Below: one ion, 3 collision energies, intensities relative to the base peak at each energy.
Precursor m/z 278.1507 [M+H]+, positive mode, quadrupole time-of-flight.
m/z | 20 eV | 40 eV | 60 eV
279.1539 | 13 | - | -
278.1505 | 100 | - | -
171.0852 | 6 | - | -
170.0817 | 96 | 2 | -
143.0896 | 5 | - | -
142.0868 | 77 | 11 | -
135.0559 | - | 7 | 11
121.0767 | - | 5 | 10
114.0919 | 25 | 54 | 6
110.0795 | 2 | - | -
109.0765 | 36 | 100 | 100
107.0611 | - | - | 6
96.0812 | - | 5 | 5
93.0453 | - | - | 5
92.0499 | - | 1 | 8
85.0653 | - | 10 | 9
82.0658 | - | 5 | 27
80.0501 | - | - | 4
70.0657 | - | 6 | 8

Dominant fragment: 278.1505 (C14H20N3O3+) at low energy, 109.0765 (C6H9N2+) at high energy.
Question: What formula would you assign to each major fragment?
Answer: 170.0817 C8H12NO3+; 142.0868 C7H12NO2+; 135.0559 C7H7N2O+; 121.0767 C7H9N2+; 114.0919 C6H12NO+; 109.0765 C6H9N2+; 85.0653 C5H9O+; 82.0658 C5H8N+
Question: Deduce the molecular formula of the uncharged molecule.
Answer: C14H19N3O3
Question: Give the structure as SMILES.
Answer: Cc1ncccc1NC(=O)CN1CCCCC(O)C1=O
